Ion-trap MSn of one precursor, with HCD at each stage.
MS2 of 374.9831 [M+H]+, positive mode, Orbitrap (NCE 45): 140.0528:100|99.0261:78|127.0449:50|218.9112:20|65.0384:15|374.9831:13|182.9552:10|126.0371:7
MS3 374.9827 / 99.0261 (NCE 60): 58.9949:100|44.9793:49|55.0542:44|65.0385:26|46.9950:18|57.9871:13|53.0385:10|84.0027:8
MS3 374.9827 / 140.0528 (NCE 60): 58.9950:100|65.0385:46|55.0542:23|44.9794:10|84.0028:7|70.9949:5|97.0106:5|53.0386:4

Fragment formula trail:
C13H16BrN2O2S2+, minus C8H9BrN2O2S gives C5H7S+
C13H16BrN2O2S2+, minus C6H6BrNO2S gives C7H10NS+
{"formula": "C13H15BrN2O2S2", "smiles": "Cc1nc(C)sc1CCNS(=O)(=O)c1ccc(Br)cc1"}
